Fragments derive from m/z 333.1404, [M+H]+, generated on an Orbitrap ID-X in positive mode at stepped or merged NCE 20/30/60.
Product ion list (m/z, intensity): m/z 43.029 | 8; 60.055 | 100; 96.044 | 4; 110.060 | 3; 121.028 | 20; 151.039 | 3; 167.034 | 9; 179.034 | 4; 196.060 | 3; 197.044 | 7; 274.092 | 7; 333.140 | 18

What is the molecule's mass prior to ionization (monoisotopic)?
332.1332
What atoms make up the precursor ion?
C12H21N4O7+
Product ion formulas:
274.092 C11H16NO7+, 197.044 C9H9O5+, 167.034 C8H7O4+, 60.055 CH6N3+, 43.029 CH3N2+
Give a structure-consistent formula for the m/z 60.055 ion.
CH6N3+
Anyone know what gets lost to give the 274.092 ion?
CH5N3
Predicted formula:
C12H20N4O7
What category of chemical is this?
Organic acids and derivatives > Carboxylic acids and derivatives > Carboxylic acid derivatives
In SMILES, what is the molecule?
OC(C(O)CO)C1OC(C(=O)O)=CC(N=C(N)N)C1NC(C)=O
Compound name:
Zanamivir
